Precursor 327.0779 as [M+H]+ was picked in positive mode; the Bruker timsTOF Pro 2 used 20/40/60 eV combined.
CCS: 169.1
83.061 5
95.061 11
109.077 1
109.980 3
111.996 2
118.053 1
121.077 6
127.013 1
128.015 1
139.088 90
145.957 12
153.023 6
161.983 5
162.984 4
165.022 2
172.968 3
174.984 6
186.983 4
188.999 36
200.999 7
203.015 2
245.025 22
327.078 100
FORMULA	C14H16Cl2N4O
SMILES	Cc1cnn(CC2CN(c3ncc(Cl)cc3Cl)CCO2)c1
